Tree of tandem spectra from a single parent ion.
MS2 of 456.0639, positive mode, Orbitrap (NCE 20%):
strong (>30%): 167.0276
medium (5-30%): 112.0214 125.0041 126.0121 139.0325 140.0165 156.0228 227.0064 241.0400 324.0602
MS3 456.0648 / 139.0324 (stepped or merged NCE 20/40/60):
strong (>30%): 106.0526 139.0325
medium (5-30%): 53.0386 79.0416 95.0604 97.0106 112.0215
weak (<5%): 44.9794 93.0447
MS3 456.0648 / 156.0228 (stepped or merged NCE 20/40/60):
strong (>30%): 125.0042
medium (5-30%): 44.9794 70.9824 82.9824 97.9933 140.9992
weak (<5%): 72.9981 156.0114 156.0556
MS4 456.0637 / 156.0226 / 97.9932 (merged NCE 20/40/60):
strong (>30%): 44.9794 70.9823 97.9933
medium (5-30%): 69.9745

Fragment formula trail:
C16H18N5O7S2+, minus C11H12N2O6S gives C5H6N3OS+, minus C2H4NO gives C3H2N2S+
Determine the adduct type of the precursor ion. [M+H]+
Formula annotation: C16H17N5O7S2
Structure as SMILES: CON=C(C(=O)NC1C(=O)N2C(C(=O)O)=C(COC(C)=O)CSC12)c1csc(N)n1
Name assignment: cefotaxime
Known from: Melodinus khasianus, Melodinus cochinchinensis
